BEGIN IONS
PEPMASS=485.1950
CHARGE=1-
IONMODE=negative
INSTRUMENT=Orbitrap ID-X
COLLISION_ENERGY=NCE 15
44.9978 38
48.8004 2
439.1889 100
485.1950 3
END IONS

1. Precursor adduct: [M+HCOO]-
2. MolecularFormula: C25H24N6O2
3. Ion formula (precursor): C26H25N6O4-
4. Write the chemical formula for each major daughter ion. 439.1889 C25H23N6O2-
5. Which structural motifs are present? amide, benzene ring, pyrazole
6. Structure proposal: CCOc1cccc(CNC(=O)CCc2nnc3c4cc(-c5ccccc5)nn4ccn23)c1
